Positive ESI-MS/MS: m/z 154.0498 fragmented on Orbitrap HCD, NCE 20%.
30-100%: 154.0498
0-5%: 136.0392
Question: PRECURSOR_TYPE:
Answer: [M+H]+
Question: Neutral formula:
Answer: C7H7NO3
Question: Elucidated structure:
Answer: Cc1cc(=O)[nH]cc1C(=O)O
